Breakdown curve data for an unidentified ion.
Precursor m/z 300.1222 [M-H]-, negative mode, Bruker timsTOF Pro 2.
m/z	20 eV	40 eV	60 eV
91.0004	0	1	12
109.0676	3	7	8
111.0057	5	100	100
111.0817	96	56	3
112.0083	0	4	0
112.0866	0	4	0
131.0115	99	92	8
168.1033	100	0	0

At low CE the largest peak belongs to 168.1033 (C9H14NO2-); by high CE, 111.0057 (C6HF2-) is largest.
Formula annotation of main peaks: 168.1033 C9H14NO2-; 131.0115 C6H2F3-; 111.0817 C7H11O-; 111.0057 C6HF2-
Candidate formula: C15H18F3NO2
Compound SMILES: Fc1cc(F)c(C(=O)NCC2(C)CCCCC2O)c(F)c1
